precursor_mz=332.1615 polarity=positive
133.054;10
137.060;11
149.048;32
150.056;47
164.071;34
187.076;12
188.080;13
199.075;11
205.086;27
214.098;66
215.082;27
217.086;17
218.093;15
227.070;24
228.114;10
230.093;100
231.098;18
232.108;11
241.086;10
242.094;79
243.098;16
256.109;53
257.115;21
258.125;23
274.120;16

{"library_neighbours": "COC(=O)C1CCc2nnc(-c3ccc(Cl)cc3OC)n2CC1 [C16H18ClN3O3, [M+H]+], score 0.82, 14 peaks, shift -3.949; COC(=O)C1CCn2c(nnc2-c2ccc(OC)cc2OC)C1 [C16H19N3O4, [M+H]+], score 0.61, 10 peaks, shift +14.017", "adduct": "[M+H]+", "formula": "C17H21N3O4", "fragments": "256.109 C14H14N3O2+, 242.094 C13H12N3O2+, 230.093 C12H12N3O2+, 215.082 C12H11N2O2+, 214.098 C12H12N3O+", "smiles": "COC(=O)C1CCc2nnc(-c3ccc(OC)cc3OC)n2CC1", "instrument": "Bruker timsTOF Pro 2", "collision_energy": "60 eV", "ccs": "178.8"}
